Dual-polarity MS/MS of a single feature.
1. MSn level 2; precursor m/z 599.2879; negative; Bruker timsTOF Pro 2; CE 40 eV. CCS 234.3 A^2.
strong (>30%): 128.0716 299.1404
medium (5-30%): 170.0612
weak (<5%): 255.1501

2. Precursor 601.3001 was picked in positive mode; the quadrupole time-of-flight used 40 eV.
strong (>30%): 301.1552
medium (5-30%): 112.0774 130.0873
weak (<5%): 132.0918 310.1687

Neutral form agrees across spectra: 300.1476 from 599.2879 as [2M-H]-; 300.1464 from 601.3001 as [2M+H]+.
1. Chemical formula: C17H20N2O3
2. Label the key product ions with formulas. from the [2M-H]- precursor, 299.1404 C17H19N2O3-, 255.1501 C16H19N2O-, 170.0612 C11H8NO-, 128.0716 C6H10NO2-
3. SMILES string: Cc1cccc2c(CC(=O)N3CCCC(C(=O)O)C3)c[nH]c12
